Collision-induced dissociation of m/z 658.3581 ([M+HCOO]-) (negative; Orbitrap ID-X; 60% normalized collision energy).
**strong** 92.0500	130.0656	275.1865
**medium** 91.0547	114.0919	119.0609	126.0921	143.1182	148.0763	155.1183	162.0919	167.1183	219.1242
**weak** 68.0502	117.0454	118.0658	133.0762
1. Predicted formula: C36H47N5O4
2. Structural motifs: amide; alcohol; tertiary amine; benzene ring; pyridine; piperazine
3. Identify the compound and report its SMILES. CC(C)(C)NC(=O)C1CN(Cc2cccnc2)CCN1CC(O)CC(Cc1ccccc1)C(=O)NC1c2ccccc2CC1O
4. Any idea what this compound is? indinavir
